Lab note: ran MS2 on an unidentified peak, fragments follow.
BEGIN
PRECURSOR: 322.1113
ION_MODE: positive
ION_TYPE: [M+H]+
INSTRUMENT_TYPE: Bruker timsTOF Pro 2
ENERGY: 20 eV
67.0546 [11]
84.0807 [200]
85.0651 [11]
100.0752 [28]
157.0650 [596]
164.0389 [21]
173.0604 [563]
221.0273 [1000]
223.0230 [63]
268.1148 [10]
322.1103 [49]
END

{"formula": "C16H19NO4S", "groups": "methoxy, sulfonamide, benzene ring", "smiles": "COc1ccc(S(=O)(=O)NCC2CCCO2)c2ccccc12"}
